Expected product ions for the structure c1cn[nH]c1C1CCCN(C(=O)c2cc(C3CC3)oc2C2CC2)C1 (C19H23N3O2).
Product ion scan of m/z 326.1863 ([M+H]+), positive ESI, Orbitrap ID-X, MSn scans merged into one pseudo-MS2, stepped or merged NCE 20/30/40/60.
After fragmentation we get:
strong (>30%): 91.054 [C7H7+] 175.076 [C11H11O2+] 178.098 [C9H12N3O+]
medium (5-30%): 69.033 [C4H5O+] 79.054 [C6H7+] 105.070 [C8H9+] 147.080 [C10H11O+] 326.186 [C19H24N3O2+]
